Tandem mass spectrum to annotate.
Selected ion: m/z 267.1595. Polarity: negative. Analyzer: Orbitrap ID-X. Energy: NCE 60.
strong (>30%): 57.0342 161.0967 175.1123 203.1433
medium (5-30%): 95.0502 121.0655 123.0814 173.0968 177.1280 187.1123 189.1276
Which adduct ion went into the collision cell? [M-H]-. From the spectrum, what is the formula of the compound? C15H24O4. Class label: Lipids and lipid-like molecules > Prenol lipids > Sesquiterpenoids. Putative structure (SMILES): C1C(C(=C)C(=O)O)CCC2(C)CCC(O)C(C)(O)C12. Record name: 3alpha-hydroxyilicic acid.
